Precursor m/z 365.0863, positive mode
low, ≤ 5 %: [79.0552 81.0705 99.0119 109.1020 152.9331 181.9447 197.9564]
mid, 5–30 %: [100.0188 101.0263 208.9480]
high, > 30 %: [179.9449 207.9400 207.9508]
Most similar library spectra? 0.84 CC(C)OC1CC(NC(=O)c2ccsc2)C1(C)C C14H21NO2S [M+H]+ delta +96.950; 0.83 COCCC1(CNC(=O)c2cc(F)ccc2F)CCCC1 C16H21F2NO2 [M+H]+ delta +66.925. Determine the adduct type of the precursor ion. [M+H]+. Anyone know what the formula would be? C17H21BrN2O2. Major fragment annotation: 208.9480 C8H4BrNO+; 207.9508 C9H5BrO+; 207.9400 C8H3BrNO+; 197.9564 C7H5BrNO+; 179.9449 C7H3BrN+; 101.0263 C7H3N+; 100.0188 C7H2N+; 81.0705 C6H9+. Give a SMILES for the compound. CCCC1(COC)CCCN1C(=O)c1cccc(C#N)c1Br. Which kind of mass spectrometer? Bruker timsTOF Pro 2. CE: 60 eV. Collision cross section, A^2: 174.8.
